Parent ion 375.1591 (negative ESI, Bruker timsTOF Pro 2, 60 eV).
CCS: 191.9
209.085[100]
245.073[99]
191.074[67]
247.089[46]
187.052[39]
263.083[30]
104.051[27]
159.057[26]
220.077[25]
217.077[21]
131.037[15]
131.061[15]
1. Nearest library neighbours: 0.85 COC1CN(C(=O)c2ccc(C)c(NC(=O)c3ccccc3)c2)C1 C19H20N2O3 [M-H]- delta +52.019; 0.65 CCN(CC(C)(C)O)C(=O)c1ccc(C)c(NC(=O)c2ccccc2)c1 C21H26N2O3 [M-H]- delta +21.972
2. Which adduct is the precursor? [M-H]-
3. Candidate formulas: C16H28N2O6S (-1.1 ppm), C20H20N6O2 (+4.3 ppm), C11H26ClFN6O5 (+7.1 ppm); 95 CHNOPSFCl formulas within 10 ppm
4. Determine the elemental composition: C20H20N6O2
5. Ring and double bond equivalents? 14
6. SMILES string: Cc1ccc(C(=O)NCc2nnnn2C2CC2)cc1NC(=O)c1ccccc1
7. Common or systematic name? 3-benzamido-N-[(1-cyclopropyl-1H-1,2,3,4-tetrazol-5-yl)methyl]-4-methylbenzamide
